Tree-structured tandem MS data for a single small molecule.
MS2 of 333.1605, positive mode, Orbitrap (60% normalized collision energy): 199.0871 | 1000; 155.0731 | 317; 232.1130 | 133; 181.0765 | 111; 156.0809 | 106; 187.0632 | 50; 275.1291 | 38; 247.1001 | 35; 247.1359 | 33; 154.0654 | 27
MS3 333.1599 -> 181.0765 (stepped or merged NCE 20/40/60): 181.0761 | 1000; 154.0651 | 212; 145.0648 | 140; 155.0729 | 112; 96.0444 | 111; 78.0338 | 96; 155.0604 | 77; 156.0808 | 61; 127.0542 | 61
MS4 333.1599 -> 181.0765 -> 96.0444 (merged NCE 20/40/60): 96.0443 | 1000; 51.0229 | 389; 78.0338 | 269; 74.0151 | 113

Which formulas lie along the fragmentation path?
C21H21N2O2+ -(C9H12O2)-> C12H9N2+
Ion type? [M+H]+
Predicted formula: C21H20N2O2
Compound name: ROCK inhibitor-2
Structure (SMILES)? COc1cccc(C(C)NC(=O)c2ccc(-c3ccncc3)cc2)c1
